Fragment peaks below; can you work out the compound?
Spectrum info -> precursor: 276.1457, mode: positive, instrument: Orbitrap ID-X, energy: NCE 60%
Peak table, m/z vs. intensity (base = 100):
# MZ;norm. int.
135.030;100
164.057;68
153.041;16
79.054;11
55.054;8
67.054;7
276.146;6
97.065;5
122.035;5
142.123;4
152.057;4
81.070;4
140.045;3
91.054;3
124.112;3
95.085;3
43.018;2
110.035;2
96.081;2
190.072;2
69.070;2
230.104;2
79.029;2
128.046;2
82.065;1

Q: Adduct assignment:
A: [M+H]+
Q: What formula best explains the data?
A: C13H17N5O2
Q: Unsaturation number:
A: 8
Q: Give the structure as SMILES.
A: O=c1[nH]c(N2CCC3(CCCOC3)C2)nc2[nH]ncc12
